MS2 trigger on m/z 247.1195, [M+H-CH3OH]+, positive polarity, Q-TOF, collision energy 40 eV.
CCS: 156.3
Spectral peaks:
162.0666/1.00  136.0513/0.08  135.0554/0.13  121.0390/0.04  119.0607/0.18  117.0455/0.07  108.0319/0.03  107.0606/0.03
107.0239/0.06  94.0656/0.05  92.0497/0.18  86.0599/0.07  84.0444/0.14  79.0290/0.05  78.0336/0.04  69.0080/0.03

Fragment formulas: 162.0666 C8H8N3O+, 136.0513 C6H6N3O+, 119.0607 C7H7N2+, 92.0497 C6H6N+, 84.0444 C4H6NO+
Neutral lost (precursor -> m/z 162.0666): C4H7NO
Proposed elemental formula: C13H18N4O3
Annotated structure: COC1CN(C(=O)Nc2ccc(C3CC3)nn2)CCO1
